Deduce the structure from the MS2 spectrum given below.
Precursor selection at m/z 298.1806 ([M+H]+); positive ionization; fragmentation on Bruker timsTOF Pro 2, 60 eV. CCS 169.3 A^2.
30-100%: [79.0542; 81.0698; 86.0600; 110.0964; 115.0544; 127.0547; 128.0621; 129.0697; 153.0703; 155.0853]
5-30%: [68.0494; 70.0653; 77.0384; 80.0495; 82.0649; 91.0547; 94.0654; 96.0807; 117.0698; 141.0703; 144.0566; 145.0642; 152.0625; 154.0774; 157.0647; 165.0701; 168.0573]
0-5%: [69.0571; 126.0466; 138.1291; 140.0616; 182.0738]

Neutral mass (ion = [M+H]+): 298.1806 - 1.0073 = 297.1733 Da.
Entry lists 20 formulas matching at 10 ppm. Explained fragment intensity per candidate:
C12H23N7S -0.8 ppm, 56%
C10H25FN5O2P +1.1 ppm, 63%
C19H23NO2 +1.5 ppm, 100%
C9H21F2N7O2 +2.8 ppm, 63%
C12H20FN7O +6.7 ppm, 72%
Fragment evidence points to C19H23NO2; deviation +1.5 ppm, 9 rings plus double bonds.
Going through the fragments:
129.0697 C10H9+, loss of C9H15NO2
128.0621 C10H8+, loss of C9H16NO2
127.0547 C10H7+, loss of C9H17NO2
115.0544 C9H7+, loss of C10H17NO2
79.0542 C6H7+, loss of C13H17NO2
Putative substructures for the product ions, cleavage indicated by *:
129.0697 *c1cccc2ccccc12
128.0621 *c1cccc2ccccc12
127.0547 *c1cccc2ccccc12
79.0542 *CCC1CC1C*
Our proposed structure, OC(COc1cccc2ccccc12)CN1CCC2CC2C1, matches the formula C19H23NO2.
Stereo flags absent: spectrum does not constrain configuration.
